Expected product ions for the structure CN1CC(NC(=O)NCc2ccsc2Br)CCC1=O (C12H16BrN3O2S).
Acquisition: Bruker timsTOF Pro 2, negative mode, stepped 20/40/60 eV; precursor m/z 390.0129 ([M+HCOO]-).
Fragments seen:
5 to 30%: 264.0824 [C12H14N3O2S-], 390.0100
over 30%: 78.9179 [Br-], 344.0073 [C12H15BrN3O2S-]
